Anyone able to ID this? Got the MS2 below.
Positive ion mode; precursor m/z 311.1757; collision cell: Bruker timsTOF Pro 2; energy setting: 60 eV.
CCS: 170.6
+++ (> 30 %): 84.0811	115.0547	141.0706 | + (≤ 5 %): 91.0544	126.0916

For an [M+H]+ ion, the uncharged species has mass 311.1757 - 1.0073 = 310.1684 Da.
Of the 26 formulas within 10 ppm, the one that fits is C19H22N2O2 (+1.0 ppm, RDBE 10).
Annotated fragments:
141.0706 C11H9+, loss of C8H14N2O2
84.0811 C5H10N+, loss of C14H13NO2; tetrahydropyridinium (piperidine type)
Correct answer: NC(=O)CC1CCCCN1C(=O)Cc1cccc2ccccc12 with formula C19H22N2O2
